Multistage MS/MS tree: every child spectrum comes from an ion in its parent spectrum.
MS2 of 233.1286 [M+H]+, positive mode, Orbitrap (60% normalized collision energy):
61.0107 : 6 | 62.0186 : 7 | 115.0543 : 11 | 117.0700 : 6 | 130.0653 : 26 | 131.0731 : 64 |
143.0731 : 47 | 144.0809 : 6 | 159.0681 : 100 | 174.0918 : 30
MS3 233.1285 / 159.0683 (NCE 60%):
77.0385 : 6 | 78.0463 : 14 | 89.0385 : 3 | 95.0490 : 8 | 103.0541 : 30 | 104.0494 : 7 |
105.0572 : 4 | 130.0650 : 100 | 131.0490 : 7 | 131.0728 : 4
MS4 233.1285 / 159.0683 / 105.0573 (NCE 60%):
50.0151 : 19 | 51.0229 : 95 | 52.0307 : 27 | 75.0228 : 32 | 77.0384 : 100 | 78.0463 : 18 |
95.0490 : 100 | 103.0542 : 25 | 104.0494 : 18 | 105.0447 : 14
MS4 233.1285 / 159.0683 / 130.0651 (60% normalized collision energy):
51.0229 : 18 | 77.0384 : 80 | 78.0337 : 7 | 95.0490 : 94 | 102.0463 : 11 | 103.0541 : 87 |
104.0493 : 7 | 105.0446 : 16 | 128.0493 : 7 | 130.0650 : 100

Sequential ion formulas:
C13H17N2O2+, minus C3H8NO gives C10H9NO+, minus C3H2O gives C7H7N+
C13H17N2O2+, minus C3H8NO gives C10H9NO+, minus CHO gives C9H8N+
Q: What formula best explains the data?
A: C13H16N2O2
Q: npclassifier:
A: Alkaloids > Tryptophan alkaloids
Q: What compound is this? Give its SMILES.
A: COc1ccc2[nH]cc(CCNC(C)=O)c2c1
Q: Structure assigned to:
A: Melatonin
